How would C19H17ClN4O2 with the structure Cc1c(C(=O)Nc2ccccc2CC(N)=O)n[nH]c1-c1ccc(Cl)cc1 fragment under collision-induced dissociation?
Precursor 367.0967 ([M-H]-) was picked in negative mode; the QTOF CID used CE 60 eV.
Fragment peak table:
Dominant: 132.046 | Intermediate: 191.038, 263.051, 306.081 | Minor: 116.050, 135.995
Collision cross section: 190.4
